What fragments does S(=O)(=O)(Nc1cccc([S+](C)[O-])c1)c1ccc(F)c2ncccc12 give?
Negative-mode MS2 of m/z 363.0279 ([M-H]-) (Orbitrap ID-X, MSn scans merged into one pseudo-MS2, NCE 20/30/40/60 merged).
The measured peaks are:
363.028  415; 348.004  999; 257.032  867; 251.062  74; 235.067  240; 210.002  154; 146.040  164; 139.009  102
